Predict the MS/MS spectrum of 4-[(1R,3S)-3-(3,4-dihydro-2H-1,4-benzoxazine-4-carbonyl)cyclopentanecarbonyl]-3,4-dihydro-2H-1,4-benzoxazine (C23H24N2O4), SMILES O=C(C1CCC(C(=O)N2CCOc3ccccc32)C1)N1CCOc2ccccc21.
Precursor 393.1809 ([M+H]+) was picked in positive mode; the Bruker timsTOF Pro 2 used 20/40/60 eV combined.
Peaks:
+++ [30-100%]: 258.114 [C15H16NO3+]	230.119 [C14H16NO2+]
++ [5-30%]: 393.182 [C23H25N2O4+]	162.056 [C9H8NO2+]	136.077 [C8H10NO+]	134.061 [C8H8NO+]	106.066 [C7H8N+]
+ [0-5%]: 202.124 [C13H16NO+]	120.045 [C7H6NO+]
